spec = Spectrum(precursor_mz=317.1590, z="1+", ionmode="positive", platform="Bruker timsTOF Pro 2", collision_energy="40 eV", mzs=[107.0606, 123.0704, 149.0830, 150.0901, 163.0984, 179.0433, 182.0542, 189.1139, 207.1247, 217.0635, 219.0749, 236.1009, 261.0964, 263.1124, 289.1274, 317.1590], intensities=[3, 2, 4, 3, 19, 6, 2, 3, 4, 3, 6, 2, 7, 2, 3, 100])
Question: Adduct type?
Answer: [M+H]+
Question: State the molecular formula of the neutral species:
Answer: C14H19F3N4O
Question: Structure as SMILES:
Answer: FC(F)(F)C1CN(c2cc(NC3CC3)ncn2)CC(C)(C)O1
